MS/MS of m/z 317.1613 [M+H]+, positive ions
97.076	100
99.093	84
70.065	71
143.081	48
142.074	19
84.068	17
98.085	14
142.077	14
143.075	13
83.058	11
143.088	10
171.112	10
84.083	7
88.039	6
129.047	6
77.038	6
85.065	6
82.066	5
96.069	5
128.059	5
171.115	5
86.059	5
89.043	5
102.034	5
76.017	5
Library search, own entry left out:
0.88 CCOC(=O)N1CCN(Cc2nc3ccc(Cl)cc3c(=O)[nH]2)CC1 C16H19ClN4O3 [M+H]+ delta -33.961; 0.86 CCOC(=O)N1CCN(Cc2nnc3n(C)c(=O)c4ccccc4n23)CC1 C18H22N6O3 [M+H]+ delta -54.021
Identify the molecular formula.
C16H20N4O3
Fragment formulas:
99.093 C5H11N2+; 97.076 C5H9N2+; 70.065 C4H8N+
Any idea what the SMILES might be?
c1cccc2c(=O)[nH]c(CN3CCN(C(=O)OCC)CC3)nc12
Putative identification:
ethyl 4-[(4-oxo-3,4-dihydroquinazolin-2-yl)methyl]piperazine-1-carboxylate
Which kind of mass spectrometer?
Bruker timsTOF Pro 2
Energy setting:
60 eV
CCS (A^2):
176.6
